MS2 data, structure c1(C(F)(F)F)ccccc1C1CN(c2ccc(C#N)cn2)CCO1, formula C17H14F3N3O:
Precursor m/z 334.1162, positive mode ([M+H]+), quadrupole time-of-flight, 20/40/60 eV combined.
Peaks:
+++ (>30%) at m/z 334.1169 146.0718 103.0298.
++ (5-30%) at m/z 316.1064 119.0606 230.0721 250.0780 256.0876 232.0877 314.1107 294.1042 274.0963.
Ion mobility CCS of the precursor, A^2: 173.3
